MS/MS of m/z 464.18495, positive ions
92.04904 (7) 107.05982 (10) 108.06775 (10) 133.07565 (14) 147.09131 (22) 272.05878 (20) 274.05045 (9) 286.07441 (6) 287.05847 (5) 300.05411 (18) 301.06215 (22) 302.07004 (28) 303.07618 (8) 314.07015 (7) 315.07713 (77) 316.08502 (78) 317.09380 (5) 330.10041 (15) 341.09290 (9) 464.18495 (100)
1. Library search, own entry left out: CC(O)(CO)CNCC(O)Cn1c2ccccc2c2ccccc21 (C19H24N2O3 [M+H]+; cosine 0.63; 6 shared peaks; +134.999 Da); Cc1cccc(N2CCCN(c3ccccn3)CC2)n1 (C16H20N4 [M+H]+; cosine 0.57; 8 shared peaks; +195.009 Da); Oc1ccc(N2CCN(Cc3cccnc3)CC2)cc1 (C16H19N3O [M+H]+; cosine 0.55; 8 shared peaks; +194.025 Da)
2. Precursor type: [M+H]+
3. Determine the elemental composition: C25H26ClN5O2
4. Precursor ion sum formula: C25H27ClN5O2+
5. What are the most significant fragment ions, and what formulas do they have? 330.10041 C17H17ClN3O2+, 316.08502 C16H15ClN3O2+, 315.07713 C16H14ClN3O2+, 272.05878 C14H11ClN3O+, 147.09131 C9H11N2+, 133.07565 C8H9N2+, 108.06775 C6H8N2+, 107.05982 C6H7N2+
6. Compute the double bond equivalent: 15
7. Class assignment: Imidazoles
8. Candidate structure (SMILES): COc1cc(OC)c(-c2cn3ccc(N4CCC(NCc5ccncc5)C4)cc3n2)cc1Cl
9. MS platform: Orbitrap ID-X
10. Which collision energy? merged NCE 20/60
